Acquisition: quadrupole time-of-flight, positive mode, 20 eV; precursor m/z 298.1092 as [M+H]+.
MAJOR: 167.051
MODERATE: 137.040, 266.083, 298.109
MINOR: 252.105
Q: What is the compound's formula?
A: C14H16FNO5
Q: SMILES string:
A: c1(C(=O)N2CCOC(C(=O)O)C2)ccc(F)c(COC)c1
